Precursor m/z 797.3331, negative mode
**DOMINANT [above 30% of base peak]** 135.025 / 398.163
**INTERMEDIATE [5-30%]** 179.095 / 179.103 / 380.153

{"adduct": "[2M-H]-", "formula": "C20H22FN5O3", "rdbe": "12", "groups": "amide, alcohol, benzene ring, pyrrolidine, furan, pyrimidine, aryl fluoride", "smiles": "CN(C)c1cc(N2CC(O)CC2CNC(=O)c2coc3cc(F)ccc23)ncn1", "instrument": "Bruker timsTOF Pro 2", "collision_energy": "60 eV", "ccs": "266.7"}
